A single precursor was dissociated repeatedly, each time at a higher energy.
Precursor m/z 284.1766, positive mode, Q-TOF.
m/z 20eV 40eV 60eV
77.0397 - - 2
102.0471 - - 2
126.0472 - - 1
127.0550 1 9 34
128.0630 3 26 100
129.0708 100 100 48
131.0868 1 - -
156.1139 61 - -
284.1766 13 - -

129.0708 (C10H9+) dominates at low energy and 128.0630 (C10H8+) at high energy.
Adduct: [M+H]+
Fragments: 156.1139 C7H14N3O+; 129.0708 C10H9+; 128.0630 C10H8+; 127.0550 C10H7+
Formula: C17H21N3O
Name: 11-[(5-tert-butyl-1,2,4-oxadiazol-3-yl)methyl]-11-azatricyclo[6.2.1.0,2,7]undeca-2,4,6-triene
Smiles: CC(C)(C)c1nc(CN2C3CCC2c2ccccc23)no1
